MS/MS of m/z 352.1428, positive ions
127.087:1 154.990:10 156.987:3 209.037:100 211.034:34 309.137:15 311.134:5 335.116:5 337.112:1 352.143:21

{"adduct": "[M+H]+", "candidate_formulas": "C10H21F4N5O2S (+0.9 ppm), C17H22ClN3O3 (+1.6 ppm), C13H20F3N5OS (+4.2 ppm), C23H17N3O (-4.7 ppm); 68 CHNOPSFCl formulas within 10 ppm", "formula": "C17H22ClN3O3", "fragments": "335.116 C17H20ClN2O3+; 309.137 C16H22ClN2O2+; 209.037 C11H10ClO2+; 154.990 C7H4ClO2+", "rdbe": "8", "smiles": "NC(=O)N1CCCN(C(=O)c2ccc(OC3CCC3)cc2Cl)CC1", "name": "4-(2-chloro-4-cyclobutoxybenzoyl)-1,4-diazepane-1-carboxamide", "instrument": "Bruker timsTOF Pro 2", "collision_energy": "20 eV", "ccs": "182.9"}
